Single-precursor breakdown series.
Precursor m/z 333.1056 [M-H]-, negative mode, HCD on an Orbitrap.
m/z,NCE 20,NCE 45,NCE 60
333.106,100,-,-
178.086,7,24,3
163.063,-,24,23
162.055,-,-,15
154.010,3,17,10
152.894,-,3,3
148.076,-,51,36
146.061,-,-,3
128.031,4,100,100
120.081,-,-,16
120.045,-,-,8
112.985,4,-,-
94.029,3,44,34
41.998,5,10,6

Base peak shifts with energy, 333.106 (C17H15F2N2O3-) first, then 128.031 (C6H4F2N-) at the top of the ramp.
- Give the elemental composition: C17H16F2N2O3
- Tentative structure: COc1cc(=O)n2c(c1C(=O)Nc1cc(F)cc(F)c1)CCCC2
- Name: N-(3,5-difluorophenyl)-8-methoxy-6-oxo-2,3,4,6-tetrahydro-1H-quinolizine-9-carboxamide
